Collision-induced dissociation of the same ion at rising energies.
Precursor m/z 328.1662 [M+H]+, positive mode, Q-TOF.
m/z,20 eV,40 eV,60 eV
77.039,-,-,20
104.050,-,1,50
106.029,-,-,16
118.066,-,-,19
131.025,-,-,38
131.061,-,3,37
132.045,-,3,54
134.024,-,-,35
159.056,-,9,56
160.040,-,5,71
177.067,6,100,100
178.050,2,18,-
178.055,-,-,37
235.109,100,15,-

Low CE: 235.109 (C12H15N2O3+) most intense. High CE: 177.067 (C9H9N2O2+) most intense.
- Assign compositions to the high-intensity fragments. 235.109 C12H15N2O3+, 178.055 C12H6N2+, 178.050 C9H8NO3+, 177.067 C9H9N2O2+, 160.040 C9H6NO2+, 159.056 C9H7N2O+, 134.024 C7H4NO2+, 132.045 C8H6NO+
- Determine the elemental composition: C18H21N3O3
- Elucidated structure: CC(CNc1ccccc1)NC(=O)c1coc2c1C(=O)NCCC2
